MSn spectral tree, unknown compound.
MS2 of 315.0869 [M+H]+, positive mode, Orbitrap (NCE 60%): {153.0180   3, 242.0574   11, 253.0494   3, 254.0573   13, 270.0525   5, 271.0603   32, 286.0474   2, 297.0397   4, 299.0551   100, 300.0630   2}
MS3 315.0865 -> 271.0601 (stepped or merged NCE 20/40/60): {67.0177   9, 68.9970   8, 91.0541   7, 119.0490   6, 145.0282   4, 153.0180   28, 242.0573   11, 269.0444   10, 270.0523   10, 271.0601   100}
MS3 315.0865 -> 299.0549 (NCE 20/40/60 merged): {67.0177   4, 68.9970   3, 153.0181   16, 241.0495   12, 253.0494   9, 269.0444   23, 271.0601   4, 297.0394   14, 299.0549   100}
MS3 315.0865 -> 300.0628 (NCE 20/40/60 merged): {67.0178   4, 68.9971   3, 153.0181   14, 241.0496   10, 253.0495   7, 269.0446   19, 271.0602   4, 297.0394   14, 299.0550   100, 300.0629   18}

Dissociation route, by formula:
C17H15O6+ -(C2H4O)-> C15H11O5+
C17H15O6+ -(CH4)-> C16H11O6+
C17H15O6+ -(CH3)-> C16H12O6+
{"formula": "C17H14O6", "class": "Phenylpropanoids and polyketides > Flavonoids", "np_class": "Shikimates and Phenylpropanoids; Flavonoids; Flavones", "smiles": "COc1cc(O)c2c(=O)cc(-c3ccc(O)c(OC)c3)oc2c1", "name": "Velutin", "reported_from": "Lethedon tannensis, Artemisia gmelinii, Vernonanthura nudiflora and 11 more"}
